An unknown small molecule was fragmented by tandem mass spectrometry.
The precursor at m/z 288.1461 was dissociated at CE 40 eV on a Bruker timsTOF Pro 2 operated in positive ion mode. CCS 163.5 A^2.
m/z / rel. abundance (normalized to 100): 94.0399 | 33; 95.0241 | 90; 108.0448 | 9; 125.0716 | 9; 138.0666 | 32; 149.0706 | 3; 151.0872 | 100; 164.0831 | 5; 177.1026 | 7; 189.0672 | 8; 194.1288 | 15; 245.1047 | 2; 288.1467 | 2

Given [M+H]+, one obtains M = 288.1461 - 1.0073 = 287.1388 Da.
formula_candidates=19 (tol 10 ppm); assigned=C14H17N5O2; error=+2.1 ppm; rdbe=9
Fragments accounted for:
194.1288 C10H16N3O+, loss of C4H2N2O
189.0672 C10H9N2O2+, loss of C4H9N3
177.1026 C10H13N2O+, loss of C4H5N3O
151.0872 C8H11N2O+, loss of C6H7N3O
138.0666 C6H8N3O+, loss of C8H10N2O
125.0716 C6H9N2O+, loss of C8H9N3O
108.0448 C6H6NO+, loss of C8H12N4O
95.0241 C4H3N2O+, loss of C10H15N3O
94.0399 C4H4N3+, loss of C10H14N2O2
Parts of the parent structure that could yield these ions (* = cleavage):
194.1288 *N1CCN(c2cc(OC)ccn2)CC1
177.1026 *CCN(CC*)c1cc(OC)ccn1
125.0716 *N(*)c1cc(OC)ccn1
108.0448 *c1cc(OC)ccn1
It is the C14H17N5O2 compound drawn as COc1ccnc(N2CCN(C(=O)c3cc[nH]n3)CC2)c1.
